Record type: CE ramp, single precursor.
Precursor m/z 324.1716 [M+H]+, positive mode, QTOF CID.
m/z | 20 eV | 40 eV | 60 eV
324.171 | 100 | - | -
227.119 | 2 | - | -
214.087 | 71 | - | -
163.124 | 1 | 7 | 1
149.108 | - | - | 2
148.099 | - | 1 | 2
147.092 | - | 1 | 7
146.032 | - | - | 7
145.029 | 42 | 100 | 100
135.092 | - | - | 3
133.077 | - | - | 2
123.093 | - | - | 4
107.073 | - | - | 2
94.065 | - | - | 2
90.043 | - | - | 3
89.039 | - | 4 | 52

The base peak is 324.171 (C19H22N3O2+) when the collision energy is low and 145.029 (C9H5O2+) when it is high.
1. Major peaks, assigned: 214.087 C13H12NO2+; 145.029 C9H5O2+; 89.039 C7H5+
2. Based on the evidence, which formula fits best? C19H21N3O2
3. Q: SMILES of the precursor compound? Cc1nn(C)c(C)c1C1CCCN1C(=O)c1cc2ccccc2o1
